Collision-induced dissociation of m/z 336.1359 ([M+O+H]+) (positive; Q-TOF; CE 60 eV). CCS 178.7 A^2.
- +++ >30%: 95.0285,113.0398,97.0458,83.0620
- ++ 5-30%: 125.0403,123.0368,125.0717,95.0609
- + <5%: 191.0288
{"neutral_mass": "319.1332", "precursor_ion": "C16H19FN3O4+", "formula": "C16H18FN3O3", "rdbe": "9", "smiles": "c1(F)ccc(OCC(=O)NC2CCOC2c2ccnn2C)cc1"}
